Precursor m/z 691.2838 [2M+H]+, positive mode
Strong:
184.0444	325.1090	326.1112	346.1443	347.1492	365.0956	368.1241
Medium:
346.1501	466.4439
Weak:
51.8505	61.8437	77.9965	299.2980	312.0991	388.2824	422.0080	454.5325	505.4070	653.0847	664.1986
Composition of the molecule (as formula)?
C19H20FNO4
Annotated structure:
COc1ccccc1CC(C)(C)NC(=O)c1ccc(C(=O)O)cc1F
Instrument:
Bruker timsTOF Pro 2
CE:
20 eV
Collision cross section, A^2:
250.8
